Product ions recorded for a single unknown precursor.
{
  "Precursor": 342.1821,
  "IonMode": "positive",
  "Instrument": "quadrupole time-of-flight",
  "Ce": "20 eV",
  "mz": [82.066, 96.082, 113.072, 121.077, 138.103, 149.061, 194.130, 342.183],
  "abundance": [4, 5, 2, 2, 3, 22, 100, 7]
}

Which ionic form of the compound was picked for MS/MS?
[M+H]+
Monoisotopic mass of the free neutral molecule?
341.1739
Precursor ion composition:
C19H24N3O3+
MS2 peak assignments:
194.130 C10H16N3O+, 149.061 C9H9O2+, 96.082 C6H10N+
Looking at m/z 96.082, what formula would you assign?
C6H10N+
What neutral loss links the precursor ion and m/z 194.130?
C9H8O2
Top-ranked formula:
C19H23N3O3
Calc. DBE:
10
What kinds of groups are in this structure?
amide, phenol, benzene ring, pyrrolidine
SMILES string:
CCc1nnc(C23CCC2CCN3C(=O)c2cccc(CC)c2O)o1
